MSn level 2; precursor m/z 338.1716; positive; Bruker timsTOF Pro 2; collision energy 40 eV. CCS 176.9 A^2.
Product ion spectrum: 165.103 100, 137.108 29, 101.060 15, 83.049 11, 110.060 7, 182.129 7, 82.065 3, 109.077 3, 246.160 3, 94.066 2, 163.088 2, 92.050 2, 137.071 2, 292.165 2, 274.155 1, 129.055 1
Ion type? [M+H]+
Q: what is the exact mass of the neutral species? 337.1638
Precursor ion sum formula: C16H24N3O5+
Which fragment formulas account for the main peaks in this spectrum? 182.129 C9H16N3O+; 165.103 C9H13N2O+; 137.108 C8H13N2+; 110.060 C6H8NO+; 109.077 C6H9N2+; 101.060 C5H9O2+; 83.049 C5H7O+; 82.065 C5H8N+
Can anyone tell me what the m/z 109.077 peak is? C6H9N2+
Fragment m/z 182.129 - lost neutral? C7H8O4
Molecular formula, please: C16H23N3O5
DBE: 7
Functional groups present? carboxylic acid, amide
Structure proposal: CCc1n[nH]c(=O)c(CNC(=O)C2CC(C)C(C(=O)O)O2)c1CC
